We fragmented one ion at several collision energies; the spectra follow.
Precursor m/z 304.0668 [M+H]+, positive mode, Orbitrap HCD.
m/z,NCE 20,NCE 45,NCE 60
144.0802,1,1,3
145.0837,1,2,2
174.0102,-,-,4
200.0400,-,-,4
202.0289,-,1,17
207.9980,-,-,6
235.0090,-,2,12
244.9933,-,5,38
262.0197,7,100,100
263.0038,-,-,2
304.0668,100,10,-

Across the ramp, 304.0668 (C15H15ClN3S+) is the base peak at the low end and 262.0197 (C12H9ClN3S+) at the high end.
{"fragments": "262.0197 C12H9ClN3S+, 244.9933 C12H6ClN2S+", "formula": "C15H14ClN3S", "smiles": "CC(C)Nc1ncnc2cc(-c3ccc(Cl)cc3)sc12", "name": "N-[6-(4-chlorophenyl)thieno[3,2-d]pyrimidin-4-yl]-N-isopropylamine"}
